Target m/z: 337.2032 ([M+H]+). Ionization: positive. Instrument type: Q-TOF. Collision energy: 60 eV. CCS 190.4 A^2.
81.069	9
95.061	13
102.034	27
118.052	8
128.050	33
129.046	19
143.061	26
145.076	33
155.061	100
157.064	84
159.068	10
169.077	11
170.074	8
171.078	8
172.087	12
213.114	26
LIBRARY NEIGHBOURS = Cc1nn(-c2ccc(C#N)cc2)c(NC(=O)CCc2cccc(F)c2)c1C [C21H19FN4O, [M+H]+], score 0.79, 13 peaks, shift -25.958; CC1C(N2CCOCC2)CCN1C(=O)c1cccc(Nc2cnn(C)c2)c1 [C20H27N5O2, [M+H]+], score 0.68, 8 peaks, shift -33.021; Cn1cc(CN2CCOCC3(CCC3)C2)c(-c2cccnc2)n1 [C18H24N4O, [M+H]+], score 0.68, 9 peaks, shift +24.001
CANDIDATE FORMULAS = C20H24N4O (+2.7 ppm), C10H25FN10S (-2.7 ppm), C15H30FN2O3P (-5.6 ppm), C19H28O5 (+6.7 ppm), C14H29ClN4O3 (+9.2 ppm); 25 CHNOPSFCl formulas within 10 ppm
FORMULA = C20H24N4O
FRAGMENTS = 213.114 C12H13N4+; 102.034 C7H4N+; 95.061 C5H7N2+
SMILES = Cc1nn(-c2ccc(C#N)cc2)c(NC(=O)CC2CCC(C)C2)c1C
